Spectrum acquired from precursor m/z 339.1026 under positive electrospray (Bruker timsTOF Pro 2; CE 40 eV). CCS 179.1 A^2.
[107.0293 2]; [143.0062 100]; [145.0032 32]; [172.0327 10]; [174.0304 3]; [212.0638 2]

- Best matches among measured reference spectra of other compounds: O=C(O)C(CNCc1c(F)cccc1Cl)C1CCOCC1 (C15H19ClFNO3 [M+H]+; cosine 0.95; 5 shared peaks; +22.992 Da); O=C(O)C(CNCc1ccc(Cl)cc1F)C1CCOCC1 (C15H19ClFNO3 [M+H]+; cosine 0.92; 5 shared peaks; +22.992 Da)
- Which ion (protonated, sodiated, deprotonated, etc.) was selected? [M+H]+
- Formula: C15H16ClFN4O2
- What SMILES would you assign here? n1(C2CCN(Cc3cc(F)ccc3Cl)C2)cc(C(=O)OC)nn1
